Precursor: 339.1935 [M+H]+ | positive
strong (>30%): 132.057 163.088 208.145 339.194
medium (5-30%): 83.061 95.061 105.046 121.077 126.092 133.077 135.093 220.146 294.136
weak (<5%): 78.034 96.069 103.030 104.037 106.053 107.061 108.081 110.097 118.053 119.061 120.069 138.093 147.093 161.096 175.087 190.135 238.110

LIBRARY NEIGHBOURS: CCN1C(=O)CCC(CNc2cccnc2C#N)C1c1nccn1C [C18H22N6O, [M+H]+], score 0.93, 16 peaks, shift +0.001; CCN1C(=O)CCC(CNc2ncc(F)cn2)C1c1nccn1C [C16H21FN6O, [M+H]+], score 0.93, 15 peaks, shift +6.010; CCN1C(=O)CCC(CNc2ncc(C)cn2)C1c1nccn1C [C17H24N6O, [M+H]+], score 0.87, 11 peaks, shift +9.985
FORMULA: C18H22N6O
GROUPS: lactam, nitrile, pyridine, imidazole
SMILES: n1ccc(NCC2CCC(=O)N(CC)C2c2nccn2C)cc1C#N
INSTRUMENT: Bruker timsTOF Pro 2
COLLISION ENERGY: stepped 20/40/60 eV
CCS: 184.8
